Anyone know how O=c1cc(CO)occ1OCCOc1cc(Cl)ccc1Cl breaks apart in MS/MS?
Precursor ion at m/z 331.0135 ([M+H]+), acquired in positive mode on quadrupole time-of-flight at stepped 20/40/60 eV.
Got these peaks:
169.0500:100 143.0343:38 331.0138:27 125.0163:12 97.0290:8 154.0183:7 188.9873:4 89.0394:4 91.0548:3 113.0240:3 108.9846:2 69.0343:2
